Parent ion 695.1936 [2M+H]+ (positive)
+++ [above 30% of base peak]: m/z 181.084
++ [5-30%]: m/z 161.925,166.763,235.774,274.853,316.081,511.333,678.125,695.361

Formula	C16H17N3O4S
Instrument	Bruker timsTOF Pro 2
Collision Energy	60 eV
Ccs	240.1
